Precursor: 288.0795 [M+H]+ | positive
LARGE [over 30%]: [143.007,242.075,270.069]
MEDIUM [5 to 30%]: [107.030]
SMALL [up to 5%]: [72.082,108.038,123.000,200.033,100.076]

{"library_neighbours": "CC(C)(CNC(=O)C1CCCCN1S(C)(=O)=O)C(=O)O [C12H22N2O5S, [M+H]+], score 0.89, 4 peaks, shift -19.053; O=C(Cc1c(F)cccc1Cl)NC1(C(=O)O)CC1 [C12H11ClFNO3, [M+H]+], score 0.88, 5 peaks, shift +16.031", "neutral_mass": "287.0724", "candidate_formulas": "C13H15ClFNO3 (-0.8 ppm), C15H14NO3P (+3.8 ppm), C9H16F2NO5P (-4.2 ppm), C10H16ClF2NO4 (-4.8 ppm), C19H10FNO (-8.4 ppm); 39 CHNOPSFCl formulas within 10 ppm", "formula": "C13H15ClFNO3", "fragments": "270.069 C13H14ClFNO2+, 242.075 C12H14ClFNO+, 143.007 C7H5ClF+, 108.038 C7H5F+, 107.030 C7H4F+, 72.082 C4H10N+", "neutral_losses": "H2O (water) to 270.069, CH2O2 (formic acid (or H2O + CO)) to 242.075", "name": "3-[2-(2-chloro-6-fluorophenyl)acetamido]-2,2-dimethylpropanoic acid", "smiles": "OC(=O)C(C)(C)CNC(=O)Cc1c(F)cccc1Cl", "instrument": "Bruker timsTOF Pro 2", "collision_energy": "stepped 20/40/60 eV", "ccs": "158.5"}
